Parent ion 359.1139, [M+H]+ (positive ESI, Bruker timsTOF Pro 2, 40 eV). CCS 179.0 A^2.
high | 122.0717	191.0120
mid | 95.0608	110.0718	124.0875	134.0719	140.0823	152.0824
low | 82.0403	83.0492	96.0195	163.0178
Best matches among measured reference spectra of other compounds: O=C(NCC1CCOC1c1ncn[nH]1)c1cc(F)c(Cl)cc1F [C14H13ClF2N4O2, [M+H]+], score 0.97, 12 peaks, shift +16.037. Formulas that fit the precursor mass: C15H15ClN8O (+2.5 ppm), C15H14F4N4O2 (+3.7 ppm), C17H20F2O4S (+4.4 ppm); 106 CHNOPSFCl formulas within 10 ppm. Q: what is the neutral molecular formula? C15H14F4N4O2. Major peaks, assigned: 191.0120 C8H3F4O+; 152.0824 C7H10N3O+; 140.0823 C6H10N3O+; 124.0875 C6H10N3+; 122.0717 C6H8N3+. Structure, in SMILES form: O=C(NCC1CCOC1c1ncn[nH]1)c1cc(C(F)(F)F)ccc1F. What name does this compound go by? 2-fluoro-N-{[(2S,3S)-2-(1H-1,2,4-triazol-5-yl)oxolan-3-yl]methyl}-5-(trifluoromethyl)benzamide.
